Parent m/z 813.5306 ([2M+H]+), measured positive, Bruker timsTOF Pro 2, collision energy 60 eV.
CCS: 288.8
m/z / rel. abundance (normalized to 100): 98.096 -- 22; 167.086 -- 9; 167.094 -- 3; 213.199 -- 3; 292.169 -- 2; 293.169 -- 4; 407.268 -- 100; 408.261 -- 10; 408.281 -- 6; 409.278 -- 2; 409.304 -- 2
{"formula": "C26H34N2O2", "smiles": "CC1CN(CC2CCN(C(=O)C(c3ccccc3)c3ccccc3)CC2)CC(C)O1"}
